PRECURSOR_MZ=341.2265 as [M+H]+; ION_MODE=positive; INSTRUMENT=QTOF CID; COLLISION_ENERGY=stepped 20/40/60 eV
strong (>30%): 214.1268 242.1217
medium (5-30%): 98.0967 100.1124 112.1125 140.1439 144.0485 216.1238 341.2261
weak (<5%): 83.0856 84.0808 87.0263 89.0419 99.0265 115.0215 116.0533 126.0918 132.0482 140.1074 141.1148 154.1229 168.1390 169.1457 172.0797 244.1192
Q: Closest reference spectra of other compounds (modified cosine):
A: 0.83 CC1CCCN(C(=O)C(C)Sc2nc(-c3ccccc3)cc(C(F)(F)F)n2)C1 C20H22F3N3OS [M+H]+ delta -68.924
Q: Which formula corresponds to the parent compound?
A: C18H32N2O2S
Q: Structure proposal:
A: CC1CCN(C(=O)CSC(C)(C)C(=O)N2CCC(C)C2C)C1C
Q: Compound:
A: 1-(2,3-dimethylpyrrolidin-1-yl)-2-{[2-(2,3-dimethylpyrrolidin-1-yl)-2-oxoethyl]sulfanyl}-2-methylpropan-1-one
